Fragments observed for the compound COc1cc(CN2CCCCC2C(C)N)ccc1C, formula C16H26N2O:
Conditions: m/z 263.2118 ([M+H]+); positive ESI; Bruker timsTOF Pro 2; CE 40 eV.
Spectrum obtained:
Peak m/z | intensity [%] | assignment
77.039 | 4 | C6H5+
79.054 | 3 | C6H7+
84.081 | 2 | C5H10N+
91.055 | 6 | C7H7+
92.062 | 2 | C7H8+
103.055 | 9 | C8H7+
105.070 | 16 | C8H9+
112.112 | 4 | C7H14N+
120.057 | 13 | C8H8O+
135.081 | 100 | C9H11O+
